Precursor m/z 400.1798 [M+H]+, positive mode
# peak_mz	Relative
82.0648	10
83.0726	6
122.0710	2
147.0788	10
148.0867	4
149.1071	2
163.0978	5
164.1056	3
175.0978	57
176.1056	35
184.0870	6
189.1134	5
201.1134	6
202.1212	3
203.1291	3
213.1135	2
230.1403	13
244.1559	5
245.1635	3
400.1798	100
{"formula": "C20H25N5O2S", "smiles": "Cc1cc(N2CCC(N(C)S(=O)(=O)Cc3ccccc3)C2)n2nc(C)cc2n1", "instrument": "Orbitrap ID-X", "collision_energy": "merged NCE 20/45/60"}
